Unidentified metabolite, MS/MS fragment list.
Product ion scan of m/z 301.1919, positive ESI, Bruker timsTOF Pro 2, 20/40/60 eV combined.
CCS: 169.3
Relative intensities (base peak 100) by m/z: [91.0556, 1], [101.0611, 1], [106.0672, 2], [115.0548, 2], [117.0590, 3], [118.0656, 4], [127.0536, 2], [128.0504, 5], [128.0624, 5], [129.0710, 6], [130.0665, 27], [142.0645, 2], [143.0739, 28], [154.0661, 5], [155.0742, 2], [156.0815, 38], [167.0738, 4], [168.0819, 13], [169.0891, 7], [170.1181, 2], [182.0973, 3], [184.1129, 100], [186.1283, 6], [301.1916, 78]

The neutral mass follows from [M+H]+ as 301.1919 - 1.0073 = 300.1846 Da.
Considering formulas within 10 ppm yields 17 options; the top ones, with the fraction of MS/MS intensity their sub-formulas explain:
C9H26FN6O2P +2.4 ppm, 68%
C18H24N2O2 +2.8 ppm, 99%
C8H22F2N8O2 +4.1 ppm, 67%
C11H21FN8O +8.0 ppm, 78%
Checked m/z 101.0611 again - fits C5H9O2+ under C18H24N2O2, nothing fits under C11H21FN8O.
Top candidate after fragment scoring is C18H24N2O2 at +2.8 ppm with RDBE 8.
My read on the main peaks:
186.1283 C13H16N+, loss of C5H9NO2
184.1129 C13H14N+, loss of C5H11NO2
169.0891 C12H11N+, loss of C6H14NO2
168.0819 C12H10N+, loss of C6H15NO2
156.0815 C11H10N+, loss of C7H15NO2
143.0739 C10H9N+, loss of C8H16NO2
130.0665 C9H8N+, loss of C9H17NO2
The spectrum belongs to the C18H24N2O2 compound O=C(O)CCCCN1CCCCC1c1cc2ccccc2[nH]1.
